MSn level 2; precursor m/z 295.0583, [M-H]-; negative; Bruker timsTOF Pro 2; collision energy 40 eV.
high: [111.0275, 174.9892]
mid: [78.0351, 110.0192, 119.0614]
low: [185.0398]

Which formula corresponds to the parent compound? C13H16N2O2S2
Present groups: sulfonamide; pyridine; thiophene
Top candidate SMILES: Cc1cc(S(=O)(=O)NC(C)c2cccnc2)c(C)s1
Identity: 2,5-dimethyl-N-[1-(pyridin-3-yl)ethyl]thiophene-3-sulfonamide
